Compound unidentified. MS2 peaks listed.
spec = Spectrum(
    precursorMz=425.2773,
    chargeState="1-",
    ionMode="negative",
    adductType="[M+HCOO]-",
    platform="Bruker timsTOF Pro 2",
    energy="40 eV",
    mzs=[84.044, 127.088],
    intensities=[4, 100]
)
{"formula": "C20H36N4O3", "smiles": "CC1(C)CN(C2(CNC(=O)NCCNC(=O)C3CC3)CCCCC2)CCO1"}
